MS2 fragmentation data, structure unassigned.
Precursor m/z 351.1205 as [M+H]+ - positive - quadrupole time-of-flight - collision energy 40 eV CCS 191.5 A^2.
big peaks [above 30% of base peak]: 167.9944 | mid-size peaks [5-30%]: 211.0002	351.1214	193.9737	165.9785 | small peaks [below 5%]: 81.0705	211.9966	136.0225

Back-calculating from [M+H]+, 351.1205 - 1.0073 yields a neutral mass of 350.1132 Da.
Mass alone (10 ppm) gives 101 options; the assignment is C17H22N2O2S2, error +2.7 ppm, RDBE 8.
Main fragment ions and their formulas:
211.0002 C8H7N2OS2+, loss of C9H16O
193.9737 C8H4NOS2+, loss of C9H19NO
167.9944 C7H6NS2+, loss of C10H17NO2
165.9785 C7H4NS2+, loss of C10H19NO2
Interpreted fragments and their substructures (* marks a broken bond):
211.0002 *NC(=O)c1cnc(-c2ccsc2)s1
193.9737 *C(=O)c1cnc(-c2ccsc2)s1
167.9944 *c1cnc(-c2ccsc2)s1
165.9785 *c1cnc(-c2ccsc2)s1
With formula C17H22N2O2S2, the structure that explains the spectrum is O=C(NC(CCO)C1CCCCC1)c1cnc(-c2ccsc2)s1.
